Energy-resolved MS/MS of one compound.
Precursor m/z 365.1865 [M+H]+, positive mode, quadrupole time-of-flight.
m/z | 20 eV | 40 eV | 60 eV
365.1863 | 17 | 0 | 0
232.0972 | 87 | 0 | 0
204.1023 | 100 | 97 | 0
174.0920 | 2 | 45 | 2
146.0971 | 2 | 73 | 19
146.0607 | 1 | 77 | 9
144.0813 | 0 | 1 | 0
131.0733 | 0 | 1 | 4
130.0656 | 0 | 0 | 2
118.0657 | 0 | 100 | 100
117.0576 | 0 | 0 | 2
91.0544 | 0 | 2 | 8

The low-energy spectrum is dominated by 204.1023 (C12H14NO2+), the high-energy spectrum by 118.0657 (C8H8N+).
1. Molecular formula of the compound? C22H24N2O3
2. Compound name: 2-[2-oxo-2-(1,2,3,4-tetrahydroquinolin-1-yl)ethoxy]-1-(1,2,3,4-tetrahydroquinolin-1-yl)ethan-1-one
3. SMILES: O=C(COCC(=O)N1CCCc2ccccc21)N1CCCc2ccccc21
